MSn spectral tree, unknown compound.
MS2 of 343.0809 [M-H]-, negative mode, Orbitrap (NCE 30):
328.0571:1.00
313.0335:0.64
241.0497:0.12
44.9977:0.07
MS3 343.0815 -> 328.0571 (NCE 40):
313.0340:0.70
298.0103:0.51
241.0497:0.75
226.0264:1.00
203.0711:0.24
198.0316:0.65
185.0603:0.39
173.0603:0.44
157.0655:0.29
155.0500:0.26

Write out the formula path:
C18H15O7- -(CH3)-> C17H12O7-
Formula: C18H16O7
Class: Phenylpropanoids and polyketides > Flavonoids > O-methylated flavonoids
Np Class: Shikimates and Phenylpropanoids > Flavonoids > Flavones
Smiles: COc1ccc(-c2cc(=O)c3c(O)c(OC)c(O)c(OC)c3o2)cc1
Name: Nevadensin
Reported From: Mentha x piperita, Limnophila geoffrayi, Ocimum americanum, Helianthus annuus, among others
